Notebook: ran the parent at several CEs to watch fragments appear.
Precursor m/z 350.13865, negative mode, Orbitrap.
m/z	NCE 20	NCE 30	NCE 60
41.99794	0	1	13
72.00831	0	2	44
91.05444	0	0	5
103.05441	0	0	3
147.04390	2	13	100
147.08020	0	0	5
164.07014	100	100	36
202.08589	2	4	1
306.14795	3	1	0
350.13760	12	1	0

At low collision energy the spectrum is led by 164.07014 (C9H10NO2-); at high energy, 147.04390 (C9H7O2-) takes over.
Ion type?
[M-H]-
Key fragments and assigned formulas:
164.07014 C9H10NO2-; 147.04390 C9H7O2-; 72.00831 C2H2NO2-; 41.99794 CNO-
Suggest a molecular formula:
C21H21NO4
Q: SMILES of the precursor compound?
Cc1cc2occ(CC(=O)NC(Cc3ccccc3)C(=O)O)c2cc1C
